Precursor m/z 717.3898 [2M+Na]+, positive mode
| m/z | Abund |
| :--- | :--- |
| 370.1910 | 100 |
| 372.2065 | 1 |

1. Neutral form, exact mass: 347.2009
2. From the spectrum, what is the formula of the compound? C19H26FN3O2
3. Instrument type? Bruker timsTOF Pro 2
4. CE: 60 eV
5. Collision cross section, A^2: 280.0
